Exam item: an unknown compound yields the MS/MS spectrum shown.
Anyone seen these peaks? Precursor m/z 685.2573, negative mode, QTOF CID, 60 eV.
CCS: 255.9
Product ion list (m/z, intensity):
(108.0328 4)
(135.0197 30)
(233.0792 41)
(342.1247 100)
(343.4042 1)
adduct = [2M-H]-
formula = C18H18FN3O3
smiles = c1cc(F)cc(Cn2cc(NC(=O)C3(C)CCC(=O)N3)ccc2=O)c1
